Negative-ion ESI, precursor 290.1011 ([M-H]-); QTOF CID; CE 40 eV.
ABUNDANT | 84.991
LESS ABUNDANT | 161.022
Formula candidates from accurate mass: C13H16F3NO3 (+0.5 ppm), C10H17F4NO4 (-3.4 ppm), C19H14FNO (+8.4 ppm), C9H12F3N7O (+9.7 ppm); 31 CHNOPSFCl formulas within 10 ppm
What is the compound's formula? C13H16F3NO3
Major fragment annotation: 161.022 C7H4F3O-, 84.991 CF3O-
Q: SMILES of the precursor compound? CC(O)C(=O)NC(C)(C)c1ccc(OC(F)(F)F)cc1
Give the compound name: 2-hydroxy-N-{2-[4-(trifluoromethoxy)phenyl]propan-2-yl}propanamide
